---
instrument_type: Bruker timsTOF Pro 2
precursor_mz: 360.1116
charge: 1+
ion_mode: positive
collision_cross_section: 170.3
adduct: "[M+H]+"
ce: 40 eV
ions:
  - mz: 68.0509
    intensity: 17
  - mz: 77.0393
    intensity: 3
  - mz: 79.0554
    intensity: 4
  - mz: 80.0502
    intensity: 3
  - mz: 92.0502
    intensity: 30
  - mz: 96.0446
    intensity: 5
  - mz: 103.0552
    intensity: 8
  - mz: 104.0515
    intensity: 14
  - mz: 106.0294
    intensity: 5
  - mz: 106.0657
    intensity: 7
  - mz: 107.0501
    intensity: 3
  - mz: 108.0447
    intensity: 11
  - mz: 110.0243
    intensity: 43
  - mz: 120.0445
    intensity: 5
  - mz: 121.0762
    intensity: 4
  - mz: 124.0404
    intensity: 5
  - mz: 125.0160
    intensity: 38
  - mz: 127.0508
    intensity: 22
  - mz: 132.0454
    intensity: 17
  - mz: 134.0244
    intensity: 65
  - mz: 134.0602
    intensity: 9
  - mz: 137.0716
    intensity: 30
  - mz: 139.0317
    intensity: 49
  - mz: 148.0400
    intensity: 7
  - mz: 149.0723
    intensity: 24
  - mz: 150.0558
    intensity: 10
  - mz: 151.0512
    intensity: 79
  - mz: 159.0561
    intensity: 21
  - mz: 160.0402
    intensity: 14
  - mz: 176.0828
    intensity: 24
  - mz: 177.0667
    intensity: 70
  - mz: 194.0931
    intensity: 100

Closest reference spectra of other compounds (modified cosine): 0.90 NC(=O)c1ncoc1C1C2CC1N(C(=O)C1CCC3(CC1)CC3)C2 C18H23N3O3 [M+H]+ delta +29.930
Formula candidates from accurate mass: C19H13F4N3 (-0.7 ppm), C18H18ClN3O3 (+1.8 ppm), C14H22N3O4PS (-7.1 ppm); 91 CHNOPSFCl formulas within 10 ppm
Which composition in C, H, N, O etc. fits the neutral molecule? C18H18ClN3O3
Formula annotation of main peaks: 194.0931 C9H12N3O2+; 177.0667 C9H9N2O2+; 139.0317 C8H8Cl+; 137.0716 C7H9N2O+; 134.0244 C7H4NO2+; 125.0160 C7H6Cl+; 110.0243 C5H4NO2+; 92.0502 C6H6N+
Substructure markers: 125.0160 = chlorobenzyl
Proposed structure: NC(=O)c1ncoc1C1C2CC1N(C(=O)CCc1ccc(Cl)cc1)C2
Compound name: 5-{2-[3-(4-chlorophenyl)propanoyl]-2-azabicyclo[2.1.1]hexan-5-yl}-1,3-oxazole-4-carboxamide
